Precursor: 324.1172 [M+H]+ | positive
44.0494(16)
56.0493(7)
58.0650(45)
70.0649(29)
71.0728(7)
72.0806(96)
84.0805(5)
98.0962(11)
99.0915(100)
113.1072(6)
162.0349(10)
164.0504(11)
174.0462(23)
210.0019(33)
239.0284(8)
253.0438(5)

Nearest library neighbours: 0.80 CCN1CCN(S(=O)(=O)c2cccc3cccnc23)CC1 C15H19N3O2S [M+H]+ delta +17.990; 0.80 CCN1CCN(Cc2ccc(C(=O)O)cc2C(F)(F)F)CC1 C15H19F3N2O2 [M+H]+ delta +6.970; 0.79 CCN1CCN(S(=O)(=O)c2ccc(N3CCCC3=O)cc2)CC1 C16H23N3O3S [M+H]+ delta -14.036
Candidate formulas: C15H18FN3O2S (-1.4 ppm), C12H16F3N3O4 (+2.0 ppm), C10H18F5N3OS (+2.6 ppm), C23H14FN (-3.4 ppm); 29 CHNOPSFCl formulas within 5 ppm
Which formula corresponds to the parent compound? C15H18FN3O2S
Write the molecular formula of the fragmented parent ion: C15H19FN3O2S+
If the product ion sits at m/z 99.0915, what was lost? C10H8FNO2S
Any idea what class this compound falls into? Organoheterocyclic compounds / Isoquinolines and derivatives
Title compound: Ripasudil
Molecular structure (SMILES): c1ccc(S(=O)(=O)N2CCCNCC2C)c2c(F)cncc12
Instrument: Orbitrap ID-X
CE: NCE 45
